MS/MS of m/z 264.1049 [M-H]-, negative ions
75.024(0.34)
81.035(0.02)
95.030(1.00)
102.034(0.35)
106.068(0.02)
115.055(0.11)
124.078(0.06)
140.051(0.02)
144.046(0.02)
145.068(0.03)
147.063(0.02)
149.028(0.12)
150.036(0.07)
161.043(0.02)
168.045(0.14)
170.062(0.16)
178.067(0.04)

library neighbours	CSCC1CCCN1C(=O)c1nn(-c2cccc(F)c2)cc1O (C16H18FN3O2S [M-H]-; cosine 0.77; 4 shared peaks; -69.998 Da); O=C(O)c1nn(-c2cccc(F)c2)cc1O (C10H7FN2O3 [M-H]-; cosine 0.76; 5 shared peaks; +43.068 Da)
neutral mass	265.1114
formula	C14H16FNO3
fragments	168.045 C11H6NO-, 115.055 C9H7-, 95.030 C6H4F-, 75.024 C6H3-
rdbe	7
smiles	CCN(CC(=O)O)C(=O)C1(c2ccccc2F)CC1
instrument	Bruker timsTOF Pro 2
collision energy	40 eV
ccs	226.5
